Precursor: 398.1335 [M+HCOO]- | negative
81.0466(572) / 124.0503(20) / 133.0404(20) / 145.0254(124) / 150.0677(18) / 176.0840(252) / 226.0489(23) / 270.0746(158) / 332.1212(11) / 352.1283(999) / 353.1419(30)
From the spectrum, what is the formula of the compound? C17H18F3N3O2. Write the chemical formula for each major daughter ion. 352.1283 C17H17F3N3O2-, 270.0746 C13H11F3NO2-. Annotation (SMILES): Cn1cc(C(=O)NC2(c3cccc(C(F)(F)F)c3)CCOCC2)cn1. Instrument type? Bruker timsTOF Pro 2. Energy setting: 40 eV. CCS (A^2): 190.3.
